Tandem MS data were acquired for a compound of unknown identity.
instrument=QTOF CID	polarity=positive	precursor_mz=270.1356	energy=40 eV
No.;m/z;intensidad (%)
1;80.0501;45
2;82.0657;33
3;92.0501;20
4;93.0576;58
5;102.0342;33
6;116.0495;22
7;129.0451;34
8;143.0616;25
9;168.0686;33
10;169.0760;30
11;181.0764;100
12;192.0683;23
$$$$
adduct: [M+H]+
neutral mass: 269.1277
precursor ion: C14H16N5O+
formula: C14H15N5O
rdbe: 10
smiles: COC1CN(c2ccc(C#N)cc2)CC1c1c[nH]nn1
